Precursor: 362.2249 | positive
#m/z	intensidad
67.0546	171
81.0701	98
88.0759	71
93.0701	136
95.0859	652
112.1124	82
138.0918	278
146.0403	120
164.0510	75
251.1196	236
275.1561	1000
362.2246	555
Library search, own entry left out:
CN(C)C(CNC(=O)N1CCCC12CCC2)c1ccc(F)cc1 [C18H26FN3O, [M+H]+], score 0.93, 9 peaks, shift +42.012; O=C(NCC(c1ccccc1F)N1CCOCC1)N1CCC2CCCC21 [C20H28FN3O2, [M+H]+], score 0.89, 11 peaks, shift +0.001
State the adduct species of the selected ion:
[M+H]+
Chemical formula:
C20H28FN3O2
Peak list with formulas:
275.1561 C16H20FN2O+, 138.0918 C8H12NO+, 95.0859 C7H11+
Structure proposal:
O=C(NCC(c1ccccc1F)N1CCOCC1)N1CCC(C2CC2)C1
Instrument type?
Bruker timsTOF Pro 2
Which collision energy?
20/40/60 eV combined
Collision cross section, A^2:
190.3
